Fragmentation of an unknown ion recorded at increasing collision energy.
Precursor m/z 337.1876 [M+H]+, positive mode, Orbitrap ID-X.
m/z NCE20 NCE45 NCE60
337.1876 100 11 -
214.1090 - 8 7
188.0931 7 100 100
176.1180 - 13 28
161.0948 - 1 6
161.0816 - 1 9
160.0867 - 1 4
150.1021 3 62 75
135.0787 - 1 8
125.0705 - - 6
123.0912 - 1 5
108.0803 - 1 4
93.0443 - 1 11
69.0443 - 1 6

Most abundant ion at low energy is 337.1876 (C17H21N8+); at high energy it is 188.0931 (C9H10N5+).
FRAGMENTS: 188.0931 C9H10N5+; 176.1180 C10H14N3+; 150.1021 C8H12N3+; 93.0443 C5H5N2+
FORMULA: C17H20N8
SMILES: CCc1cnc(N2CCN(c3cc(-n4cccn4)ncn3)CC2)nc1
